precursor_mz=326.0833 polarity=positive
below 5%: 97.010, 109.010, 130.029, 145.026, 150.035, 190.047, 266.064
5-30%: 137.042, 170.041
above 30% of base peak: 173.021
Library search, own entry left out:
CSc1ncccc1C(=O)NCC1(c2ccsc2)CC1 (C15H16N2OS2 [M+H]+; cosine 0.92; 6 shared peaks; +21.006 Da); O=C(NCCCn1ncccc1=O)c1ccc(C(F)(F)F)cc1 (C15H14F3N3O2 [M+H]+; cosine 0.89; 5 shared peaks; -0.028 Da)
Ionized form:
[M+H]+
Possible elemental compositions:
C12H16N5O2PS (-0.6 ppm), C10H13F6NO4 (+3.5 ppm), C16H14F3NOS (+3.7 ppm), C8H10F3N7O4 (+4.3 ppm), C10H17ClFN5O2S (-4.7 ppm); 36 CHNOPSFCl formulas within 5 ppm
Deduce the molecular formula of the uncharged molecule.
C16H14F3NOS
Determine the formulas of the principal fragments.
173.021 C8H4F3O+, 170.041 C8H6F2NO+, 137.042 C8H9S+, 97.010 C5H5S+
Which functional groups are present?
amide, benzene ring, thiophene, trifluoromethyl
Structure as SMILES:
O=C(NCC1(c2cccs2)CC1)c1ccccc1C(F)(F)F
Which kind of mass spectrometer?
Orbitrap ID-X
Energy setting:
30% (normalized)
